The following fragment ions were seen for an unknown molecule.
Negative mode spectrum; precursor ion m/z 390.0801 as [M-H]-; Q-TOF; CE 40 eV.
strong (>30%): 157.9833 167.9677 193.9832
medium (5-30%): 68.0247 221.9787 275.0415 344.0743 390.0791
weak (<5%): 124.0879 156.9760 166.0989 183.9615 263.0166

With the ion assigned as [M-H]-, the free molecule has mass 390.0801 + 1.0073 = 391.0874.
Entry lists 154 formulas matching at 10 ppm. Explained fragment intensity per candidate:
C12H15F2N7O4S -0.1 ppm, 100%
C17H18ClN5O2S +1.0 ppm, 100%
C10H17F3N5O6P +1.3 ppm, 100%
C16H18N5O3PS +1.5 ppm, 100%
The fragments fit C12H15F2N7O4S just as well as C17H18ClN5O2S, but the true formula is C17H18ClN5O2S (+1.0 ppm, RDBE 11).
Taking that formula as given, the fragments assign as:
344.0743 C16H15ClN5S-, loss of CH2O2
275.0415 C14H12ClN2S-, loss of C3H5N3O2
221.9787 C10H5ClNOS-, loss of C7H12N4O
193.9832 C9H5ClNS-, loss of C8H12N4O2
167.9677 C7H3ClNS-, loss of C10H14N4O2
157.9833 C6H5ClNS-, loss of C11H12N4O2
156.9760 C9HOS-, loss of C8H16ClN5O
68.0247 C2H2N3-, loss of C15H15ClN2O2S
Each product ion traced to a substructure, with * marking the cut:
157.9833 *Nc1cc(Cl)ccc1S*
68.0247 *n1cncn1
The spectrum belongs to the C17H18ClN5O2S compound C1(n2cncn2)CCN(C(=O)CC2Sc3ccc(Cl)cc3NC2=O)CC1.
